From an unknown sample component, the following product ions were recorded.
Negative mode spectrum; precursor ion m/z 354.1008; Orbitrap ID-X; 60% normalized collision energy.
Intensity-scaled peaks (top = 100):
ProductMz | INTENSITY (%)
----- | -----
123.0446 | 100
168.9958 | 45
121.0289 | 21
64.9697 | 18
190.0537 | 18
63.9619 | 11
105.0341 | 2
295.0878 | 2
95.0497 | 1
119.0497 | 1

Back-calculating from [M-H]-, 354.1008 + 1.0073 yields a neutral mass of 355.1081 Da.
The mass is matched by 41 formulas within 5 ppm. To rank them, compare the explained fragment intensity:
C11H22ClN5O4S -0.1 ppm, 100%
C10H22N5O5PS +0.4 ppm, 100%
C16H21NO6S -2.5 ppm, 100%
C14H20F3NO4S +4.4 ppm, 100%
Rather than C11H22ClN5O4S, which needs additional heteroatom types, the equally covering C16H21NO6S is selected (-2.5 ppm, RDBE 7).
Sub-formulas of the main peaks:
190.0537 C7H12NO3S-, loss of C9H8O3
168.9958 C7H5O3S-, loss of C9H15NO3
123.0446 C7H7O2-, loss of C9H13NO4S
121.0289 C7H5O2-, loss of C9H15NO4S
64.9697 HO2S-, loss of C16H19NO4
63.9619 O2S-, loss of C16H20NO4
Substructure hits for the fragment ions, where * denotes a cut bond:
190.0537 *S(=O)(=O)N1CCC2(CCO2)CC1
168.9958 *c1ccc(OC)c(S(*)(=O)=O)c1
Hit: 2-(4-methoxy-3-{1-oxa-7-azaspiro[3.5]nonane-7-sulfonyl}phenyl)acetic acid, C16H21NO6S, COc1ccc(CC(=O)O)cc1S(=O)(=O)N1CCC2(CCO2)CC1
